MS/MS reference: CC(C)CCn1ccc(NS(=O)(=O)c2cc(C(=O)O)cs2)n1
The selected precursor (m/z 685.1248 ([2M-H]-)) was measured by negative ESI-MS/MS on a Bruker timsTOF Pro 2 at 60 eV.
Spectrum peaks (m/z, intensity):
80.980, 14 (C4HS-);
81.032, 6;
152.119, 100 (C8H14N3-);
216.082, 66 (C8H14N3O2S-)
